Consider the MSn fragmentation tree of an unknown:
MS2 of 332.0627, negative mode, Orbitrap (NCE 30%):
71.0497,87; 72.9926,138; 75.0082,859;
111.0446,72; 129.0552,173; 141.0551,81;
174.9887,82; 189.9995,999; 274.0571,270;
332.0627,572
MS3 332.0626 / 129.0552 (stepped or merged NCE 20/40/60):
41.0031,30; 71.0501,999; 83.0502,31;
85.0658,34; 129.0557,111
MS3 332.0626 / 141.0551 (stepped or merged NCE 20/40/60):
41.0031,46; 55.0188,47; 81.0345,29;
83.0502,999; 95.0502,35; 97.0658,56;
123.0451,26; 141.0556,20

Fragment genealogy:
C13H18NO5S2-, minus C7H9NO2S2 gives C6H9O3-
C13H18NO5S2-, minus C6H9NO2S2 gives C7H9O3-
Question: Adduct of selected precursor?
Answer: [M-H]-
Question: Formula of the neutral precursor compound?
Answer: C13H19NO5S2
Question: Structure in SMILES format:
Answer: c1c(C)sc(C)c1S(=O)(=O)N1CCC(OCC(=O)O)CC1
